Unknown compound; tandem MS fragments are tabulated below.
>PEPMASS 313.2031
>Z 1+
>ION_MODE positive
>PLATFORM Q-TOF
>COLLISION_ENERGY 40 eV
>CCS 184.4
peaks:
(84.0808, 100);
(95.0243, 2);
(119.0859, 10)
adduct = [M+H]+
formula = C18H24N4O
smiles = Cc1ccccc1C(C)NC(=O)c1ccn(C2CCCNC2)n1
